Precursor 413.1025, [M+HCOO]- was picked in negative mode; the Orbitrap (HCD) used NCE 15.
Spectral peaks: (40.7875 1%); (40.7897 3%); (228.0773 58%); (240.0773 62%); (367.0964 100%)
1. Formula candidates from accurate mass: C12H16F4N6OS (+0.1 ppm), C19H17ClN4O2 (+0.8 ppm), C13H21FN2O7S (-2.9 ppm), C11H20F4N2O5S (+3.8 ppm); 73 CHNOPSFCl formulas within 5 ppm
2. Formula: C19H17ClN4O2
3. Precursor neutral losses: CH2O2 (formic acid from the adduct) to 367.0964
4. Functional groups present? amide, lactam, benzene ring, imidazole, aryl chloride
5. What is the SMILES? O=C(NCc1nc2ccccc2[nH]1)C1CC(=O)N(c2ccc(Cl)cc2)C1
